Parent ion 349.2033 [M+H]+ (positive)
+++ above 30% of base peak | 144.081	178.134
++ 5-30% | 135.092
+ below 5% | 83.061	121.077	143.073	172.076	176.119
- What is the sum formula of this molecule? C21H24N4O
- Precursor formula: C21H25N4O+
- Peak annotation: 178.134 C10H16N3+; 144.081 C10H10N+; 135.092 C8H11N2+
- Which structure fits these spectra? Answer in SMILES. Cc1ccncc1N1CCN(C(=O)Cc2c[nH]c3c(C)cccc23)CC1
- Compound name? 2-(7-methyl-1H-indol-3-yl)-1-[4-(4-methylpyridin-3-yl)piperazin-1-yl]ethan-1-one
- Instrument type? Bruker timsTOF Pro 2
- CE: 40 eV
